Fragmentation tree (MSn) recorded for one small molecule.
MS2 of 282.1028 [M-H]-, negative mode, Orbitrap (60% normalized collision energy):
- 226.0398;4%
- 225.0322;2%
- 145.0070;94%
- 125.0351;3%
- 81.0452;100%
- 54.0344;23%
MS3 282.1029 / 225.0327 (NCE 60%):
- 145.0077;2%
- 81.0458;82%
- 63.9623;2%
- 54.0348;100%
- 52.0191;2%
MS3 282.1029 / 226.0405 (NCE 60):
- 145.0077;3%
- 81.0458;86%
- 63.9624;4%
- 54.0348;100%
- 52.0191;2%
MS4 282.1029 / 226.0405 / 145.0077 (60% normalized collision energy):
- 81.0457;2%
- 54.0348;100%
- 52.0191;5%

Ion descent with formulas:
C11H16N5O2S-, minus C4H9 gives C7H7N5O2S-
C11H16N5O2S-, minus C4H8 gives C7H8N5O2S-, minus C3H3N3 gives C4H5N2O2S-
1. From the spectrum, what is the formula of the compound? C11H17N5O2S
2. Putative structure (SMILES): Cn1nccc1S(=O)(=O)Nc1cnn(C(C)(C)C)c1
3. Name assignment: N-(1-tert-butyl-1H-pyrazol-4-yl)-1-methyl-1H-pyrazole-5-sulfonamide
